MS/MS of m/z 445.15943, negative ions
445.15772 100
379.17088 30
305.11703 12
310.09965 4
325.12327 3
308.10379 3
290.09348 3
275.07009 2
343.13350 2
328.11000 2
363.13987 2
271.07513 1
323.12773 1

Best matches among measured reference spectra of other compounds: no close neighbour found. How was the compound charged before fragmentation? [M+Cl]-. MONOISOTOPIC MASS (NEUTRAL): 410.1905. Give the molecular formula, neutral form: C22H28F2O5. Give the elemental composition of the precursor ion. C22H28ClF2O5-. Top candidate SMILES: C12CC(F)C3=CC(=O)C=CC3(C)C1(F)C(O)CC1(C)C2CC(C)C1(O)C(=O)CO. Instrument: Orbitrap ID-X, MSn scans merged into one pseudo-MS2. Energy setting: stepped or merged NCE 20/30/40/60.
